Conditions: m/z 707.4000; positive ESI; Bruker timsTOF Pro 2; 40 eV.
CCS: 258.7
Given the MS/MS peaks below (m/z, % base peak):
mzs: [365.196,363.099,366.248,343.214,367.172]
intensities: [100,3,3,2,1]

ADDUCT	[2M+Na]+
NEUTRAL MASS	342.2056
FORMULA	C19H26N4O2
FRAGMENTS	365.196 C19H26N4NaO2+
